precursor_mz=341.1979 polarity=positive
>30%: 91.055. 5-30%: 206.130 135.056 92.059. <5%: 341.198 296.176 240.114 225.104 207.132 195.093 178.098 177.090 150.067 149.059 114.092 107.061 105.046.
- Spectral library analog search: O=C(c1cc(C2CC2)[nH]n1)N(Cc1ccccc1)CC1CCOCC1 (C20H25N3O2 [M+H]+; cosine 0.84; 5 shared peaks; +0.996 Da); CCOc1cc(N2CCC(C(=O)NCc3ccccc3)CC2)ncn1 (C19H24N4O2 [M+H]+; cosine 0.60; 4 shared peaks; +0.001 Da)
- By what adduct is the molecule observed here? [M+H]+
- Candidate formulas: C13H30Cl2N6 (-0.8 ppm), C19H24N4O2 (+2.1 ppm), C14H24F4N4O (+5.9 ppm), C16H30F2O3S (+6.6 ppm); 39 CHNOPSFCl formulas within 10 ppm
- Deduce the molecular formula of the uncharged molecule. C19H24N4O2
- Which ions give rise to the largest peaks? 240.114 C14H14N3O+; 206.130 C11H16N3O+; 135.056 C7H7N2O+; 91.055 C7H7+
- Deduced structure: CCN(CC)C(=O)CNc1ccnc(C(=O)NCc2ccccc2)c1
- Instrument: Bruker timsTOF Pro 2
- Energy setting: 40 eV
- CCS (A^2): 195.0
